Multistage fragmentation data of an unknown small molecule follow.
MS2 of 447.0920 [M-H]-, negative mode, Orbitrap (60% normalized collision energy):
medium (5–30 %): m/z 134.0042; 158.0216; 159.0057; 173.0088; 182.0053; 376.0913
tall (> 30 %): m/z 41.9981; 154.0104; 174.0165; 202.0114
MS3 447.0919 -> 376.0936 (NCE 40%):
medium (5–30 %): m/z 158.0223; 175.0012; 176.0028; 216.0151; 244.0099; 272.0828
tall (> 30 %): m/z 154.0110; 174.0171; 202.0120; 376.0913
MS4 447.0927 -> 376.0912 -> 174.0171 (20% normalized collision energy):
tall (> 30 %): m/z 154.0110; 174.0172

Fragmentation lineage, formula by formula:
C20H14F3N4O5- -(C2HNO2)-> C18H13F3N3O3- -(C11H10N2O2)-> C7H3F3NO-
{"formula": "C20H15F3N4O5", "smiles": "CC1(c2ccc(CNC(=O)c3cc4c(C(F)(F)F)cc(=O)[nH]c4o3)cc2)NC(=O)NC1=O"}
